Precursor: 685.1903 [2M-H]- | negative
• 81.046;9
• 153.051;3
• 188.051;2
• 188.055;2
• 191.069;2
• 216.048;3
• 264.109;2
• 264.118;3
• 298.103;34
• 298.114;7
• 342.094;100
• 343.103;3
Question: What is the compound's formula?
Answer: C17H17N3O3S
Question: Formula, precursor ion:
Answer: C34H33N6O6S2-
Question: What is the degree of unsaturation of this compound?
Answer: 11
Question: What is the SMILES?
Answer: O=C(O)c1ccc(C(=O)N(CC=C)c2nc3c(s2)CCCC3)nc1
Question: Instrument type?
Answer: Bruker timsTOF Pro 2
Question: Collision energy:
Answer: 20/40/60 eV combined
Question: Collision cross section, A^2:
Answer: 266.1
